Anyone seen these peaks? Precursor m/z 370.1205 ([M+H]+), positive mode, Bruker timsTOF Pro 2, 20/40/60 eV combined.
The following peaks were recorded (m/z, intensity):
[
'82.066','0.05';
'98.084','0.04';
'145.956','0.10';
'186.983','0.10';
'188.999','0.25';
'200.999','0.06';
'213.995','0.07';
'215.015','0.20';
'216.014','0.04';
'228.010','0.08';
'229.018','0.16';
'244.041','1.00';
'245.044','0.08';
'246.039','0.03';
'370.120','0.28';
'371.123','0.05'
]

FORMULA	C16H21Cl2N5O
SMILES	CC(C)(C)c1nc(CN2CCN(c3ncc(Cl)cc3Cl)CC2)no1
NAME	1-[(5-tert-butyl-1,2,4-oxadiazol-3-yl)methyl]-4-(3,5-dichloropyridin-2-yl)piperazine
